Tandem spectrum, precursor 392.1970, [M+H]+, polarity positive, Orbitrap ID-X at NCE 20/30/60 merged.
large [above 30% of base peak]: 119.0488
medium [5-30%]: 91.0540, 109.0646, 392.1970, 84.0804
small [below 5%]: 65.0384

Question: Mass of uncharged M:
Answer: 391.1896
Question: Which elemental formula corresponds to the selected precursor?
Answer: C23H26N3O3+
Question: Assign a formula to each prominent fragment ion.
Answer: 119.0488 C8H7O+; 109.0646 C7H9O+; 91.0540 C7H7+; 84.0804 C5H10N+
Question: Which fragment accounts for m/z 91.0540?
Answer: C7H7+
Question: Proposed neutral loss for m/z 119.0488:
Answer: C15H19N3O2
Question: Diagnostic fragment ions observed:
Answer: 91.0540 = benzyl/tropylium, 84.0804 = tetrahydropyridinium (piperidine type)
Question: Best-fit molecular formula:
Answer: C23H25N3O3
Question: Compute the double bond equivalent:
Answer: 13
Question: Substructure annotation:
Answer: amide; lactam; benzene ring; piperidine
Question: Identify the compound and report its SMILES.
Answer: Cc1ccc(C(=O)N2CCC(NC(=O)Cc3ccc4c(c3)NC(=O)C4)CC2)cc1
